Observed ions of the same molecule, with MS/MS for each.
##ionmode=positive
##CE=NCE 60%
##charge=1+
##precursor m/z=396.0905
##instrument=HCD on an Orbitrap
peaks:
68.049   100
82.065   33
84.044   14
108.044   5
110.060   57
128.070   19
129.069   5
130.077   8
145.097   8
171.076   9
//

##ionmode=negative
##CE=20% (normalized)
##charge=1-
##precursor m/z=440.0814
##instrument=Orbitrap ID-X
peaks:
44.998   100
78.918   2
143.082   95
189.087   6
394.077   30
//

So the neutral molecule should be 395.0832 from 396.0905 as [M+H]+, 395.0832 from 440.0814 as [M+HCOO]-.
FORMULA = C17H22BrN3O3
FRAGMENTS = from the [M+H]+ precursor, 128.070 C6H10NO2+; 110.060 C6H8NO+; 84.044 C4H6NO+; 82.065 C5H8N+; 68.049 C4H6N+
SMILES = c1(Br)cccc(C2(CNC(=O)N3CC(O)C(CC(N)=O)C3)CC2)c1
